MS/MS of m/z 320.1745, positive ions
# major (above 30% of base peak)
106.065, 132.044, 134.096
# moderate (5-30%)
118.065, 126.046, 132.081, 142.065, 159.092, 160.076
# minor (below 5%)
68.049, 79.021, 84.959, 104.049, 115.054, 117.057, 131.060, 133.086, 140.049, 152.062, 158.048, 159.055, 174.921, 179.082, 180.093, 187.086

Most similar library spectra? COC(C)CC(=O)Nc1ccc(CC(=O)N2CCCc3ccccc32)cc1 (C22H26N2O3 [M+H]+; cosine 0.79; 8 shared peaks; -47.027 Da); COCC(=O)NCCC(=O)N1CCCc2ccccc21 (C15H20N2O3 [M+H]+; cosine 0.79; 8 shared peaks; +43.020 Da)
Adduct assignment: [M+H]+
Formula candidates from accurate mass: C12H25N5O3S (-1.8 ppm), C12H22F5N3O (-3.4 ppm), C13H26N3O4P (+3.5 ppm), C20H21N3O (-3.9 ppm); 10 CHNOPSFCl formulas within 5 ppm
Suggest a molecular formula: C20H21N3O
Structural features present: urea; benzene ring; indole
Annotated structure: CCn1cc(NC(=O)N2CCCc3ccccc32)c2ccccc21
Instrument: Orbitrap ID-X
Which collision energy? 60% (normalized)
